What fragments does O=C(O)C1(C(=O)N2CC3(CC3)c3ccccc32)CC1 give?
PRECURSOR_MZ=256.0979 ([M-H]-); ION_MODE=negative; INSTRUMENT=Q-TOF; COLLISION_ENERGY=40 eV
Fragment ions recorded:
large (>30%): 144.0810
medium (5-30%): 128.0499 129.0580
small (<5%): 116.0518 184.0759
Collision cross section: 223.7
